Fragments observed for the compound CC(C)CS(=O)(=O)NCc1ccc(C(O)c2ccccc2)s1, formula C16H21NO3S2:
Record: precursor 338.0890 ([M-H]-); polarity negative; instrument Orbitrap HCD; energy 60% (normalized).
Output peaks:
189.0370[21] [C11H9OS-]
171.0264[10] [C11H7S-]
161.0422[2] [C10H9S-]
150.0137[100]
136.0429[3] [C4H10NO2S-]
121.0322[5] [C4H9O2S-]
101.0389[3]
82.9955[27] [C4H3S-]
64.9697[2] [HO2S-]
63.9618[33] [O2S-]
56.9799[7] [C2HS-]
